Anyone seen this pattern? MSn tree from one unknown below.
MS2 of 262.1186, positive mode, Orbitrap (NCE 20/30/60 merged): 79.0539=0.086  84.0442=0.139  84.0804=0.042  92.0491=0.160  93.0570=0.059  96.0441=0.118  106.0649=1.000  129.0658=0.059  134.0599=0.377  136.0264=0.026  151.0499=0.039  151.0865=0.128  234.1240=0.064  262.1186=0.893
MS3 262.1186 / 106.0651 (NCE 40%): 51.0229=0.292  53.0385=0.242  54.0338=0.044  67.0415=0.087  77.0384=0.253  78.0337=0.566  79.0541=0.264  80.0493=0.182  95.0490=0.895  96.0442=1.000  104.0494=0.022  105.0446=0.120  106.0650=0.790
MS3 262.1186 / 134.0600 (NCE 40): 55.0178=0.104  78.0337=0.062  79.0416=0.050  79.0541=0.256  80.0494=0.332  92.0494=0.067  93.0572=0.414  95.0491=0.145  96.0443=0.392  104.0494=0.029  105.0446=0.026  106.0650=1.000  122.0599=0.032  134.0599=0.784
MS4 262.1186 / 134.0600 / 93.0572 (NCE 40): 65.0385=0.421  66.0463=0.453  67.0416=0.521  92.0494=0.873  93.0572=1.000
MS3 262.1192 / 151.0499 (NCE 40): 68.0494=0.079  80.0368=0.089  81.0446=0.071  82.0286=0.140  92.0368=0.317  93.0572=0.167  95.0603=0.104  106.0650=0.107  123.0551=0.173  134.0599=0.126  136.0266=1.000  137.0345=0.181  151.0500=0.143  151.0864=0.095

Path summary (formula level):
C13H16N3O3+, minus C6H8N2O3 gives C7H8N+
C13H16N3O3+, minus C5H8N2O2 gives C8H8NO+, minus C2HO gives C6H7N+
C13H16N3O3+, minus C6H9NO gives C7H7N2O2+
Adduct: [M+H]+
Formula: C13H15N3O3
Smiles: O=C1CCC(NC(=O)CCc2cccnc2)C(=O)N1
